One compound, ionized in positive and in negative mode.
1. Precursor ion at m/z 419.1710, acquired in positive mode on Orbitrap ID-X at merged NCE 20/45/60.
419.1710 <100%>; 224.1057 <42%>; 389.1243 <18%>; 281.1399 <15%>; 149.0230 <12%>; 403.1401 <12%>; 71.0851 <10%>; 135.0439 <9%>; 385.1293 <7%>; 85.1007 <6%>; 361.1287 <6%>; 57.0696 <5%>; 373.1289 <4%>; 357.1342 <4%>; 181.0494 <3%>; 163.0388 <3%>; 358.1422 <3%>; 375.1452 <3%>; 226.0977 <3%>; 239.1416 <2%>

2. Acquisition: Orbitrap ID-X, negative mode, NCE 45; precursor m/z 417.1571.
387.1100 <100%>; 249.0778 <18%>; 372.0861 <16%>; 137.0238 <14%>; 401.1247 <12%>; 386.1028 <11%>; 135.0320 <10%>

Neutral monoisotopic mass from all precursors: 418.1637 from 419.1710 as [M+H]+; 418.1644 from 417.1571 as [M-H]-.
Formula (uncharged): C23H22N4O4. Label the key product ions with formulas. from the [M+H]+ precursor, 403.1401 C22H19N4O4+; 389.1243 C21H17N4O4+; 385.1293 C22H17N4O3+; 149.0230 C8H5O3+; 135.0439 C8H7O2+. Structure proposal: COc1cc(C(=O)Nc2ccc(-c3cn4ccc(C)nc4n3)cc2)cc(OC)c1OC.
